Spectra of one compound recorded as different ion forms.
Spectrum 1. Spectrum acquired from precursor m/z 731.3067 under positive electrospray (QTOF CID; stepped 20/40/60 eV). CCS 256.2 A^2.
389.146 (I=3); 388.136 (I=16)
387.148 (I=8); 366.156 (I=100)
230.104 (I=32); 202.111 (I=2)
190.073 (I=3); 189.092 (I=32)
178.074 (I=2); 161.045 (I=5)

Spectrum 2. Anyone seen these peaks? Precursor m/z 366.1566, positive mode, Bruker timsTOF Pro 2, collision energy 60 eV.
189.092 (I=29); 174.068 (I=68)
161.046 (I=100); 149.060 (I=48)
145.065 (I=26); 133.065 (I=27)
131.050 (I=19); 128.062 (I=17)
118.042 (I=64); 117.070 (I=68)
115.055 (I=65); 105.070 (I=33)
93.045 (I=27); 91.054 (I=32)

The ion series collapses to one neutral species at 365.1497 from 731.3067 as [2M+H]+, 365.1493 from 366.1566 as [M+H]+.
Formula	C19H19N5O3
Fragments	from the [2M+H]+ precursor, 366.156 C19H20N5O3+; 230.104 C11H12N5O+; 190.073 C8H8N5O+; 189.092 C12H13O2+; 161.045 C7H5N4O+
Smiles	Cc1ccnc2nc(C(=O)N3CCCC3c3ccc4c(c3)OCCO4)nn12
Name	2-(2,3-dihydro-1,4-benzodioxin-6-yl)-1-{7-methyl-[1,2,4]triazolo[1,5-a]pyrimidine-2-carbonyl}pyrrolidine
